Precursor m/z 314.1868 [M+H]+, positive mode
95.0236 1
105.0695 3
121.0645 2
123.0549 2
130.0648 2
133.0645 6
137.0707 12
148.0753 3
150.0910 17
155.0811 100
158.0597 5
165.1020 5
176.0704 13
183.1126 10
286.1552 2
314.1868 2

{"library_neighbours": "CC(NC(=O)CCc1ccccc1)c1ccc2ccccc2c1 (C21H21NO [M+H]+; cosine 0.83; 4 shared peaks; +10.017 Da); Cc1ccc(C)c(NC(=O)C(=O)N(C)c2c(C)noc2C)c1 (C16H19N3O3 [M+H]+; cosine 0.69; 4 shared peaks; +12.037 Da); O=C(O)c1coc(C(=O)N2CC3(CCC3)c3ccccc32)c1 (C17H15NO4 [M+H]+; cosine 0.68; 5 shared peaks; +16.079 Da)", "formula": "C18H23N3O2", "fragments": "176.0704 C10H10NO2+, 158.0597 C10H8NO+, 150.0910 C9H12NO+, 137.0707 C7H9N2O+, 133.0645 C9H9O+", "smiles": "CCn1nc(C(C)C)cc1C(=O)N1CCc2ccc(O)cc2C1", "instrument": "Orbitrap ID-X", "collision_energy": "NCE 45%"}
